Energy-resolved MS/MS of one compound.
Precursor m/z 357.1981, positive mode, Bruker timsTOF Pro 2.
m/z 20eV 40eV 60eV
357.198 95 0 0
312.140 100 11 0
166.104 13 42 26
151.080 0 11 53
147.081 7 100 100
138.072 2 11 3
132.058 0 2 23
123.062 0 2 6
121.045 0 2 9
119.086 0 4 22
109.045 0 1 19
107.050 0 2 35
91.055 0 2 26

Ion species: [M+H]+
Suggest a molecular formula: C21H25FN2O2
2D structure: C(C(NC(=O)C1CCCc2c(O)cccc21)c1ccc(F)cc1)N(C)C
